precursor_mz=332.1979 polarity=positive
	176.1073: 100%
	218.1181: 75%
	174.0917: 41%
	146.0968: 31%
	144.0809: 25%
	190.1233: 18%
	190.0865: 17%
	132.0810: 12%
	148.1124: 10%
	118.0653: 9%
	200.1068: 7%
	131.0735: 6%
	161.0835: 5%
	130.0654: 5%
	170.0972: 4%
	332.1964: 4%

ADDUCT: [M+H]+
FORMULA: C18H25N3O3
SMILES: CC1CN(C(=O)CCc2ccccc2N2CCOCC2)CC(=O)N1
INSTRUMENT: Bruker timsTOF Pro 2
COLLISION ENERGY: 40 eV
CCS: 179.6
